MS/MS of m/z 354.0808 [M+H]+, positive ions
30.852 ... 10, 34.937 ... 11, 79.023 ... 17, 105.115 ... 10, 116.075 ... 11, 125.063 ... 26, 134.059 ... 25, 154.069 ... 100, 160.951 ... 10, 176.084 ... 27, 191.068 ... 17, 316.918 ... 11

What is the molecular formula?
C16H16FNO5S
Structure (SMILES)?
COc1ccc(CC(=O)O)cc1S(=O)(=O)Nc1cc(C)ccc1F
What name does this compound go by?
2-{3-[(2-fluoro-5-methylphenyl)sulfamoyl]-4-methoxyphenyl}acetic acid
Instrument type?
Bruker timsTOF Pro 2
Which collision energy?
60 eV
Collision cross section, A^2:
183.6
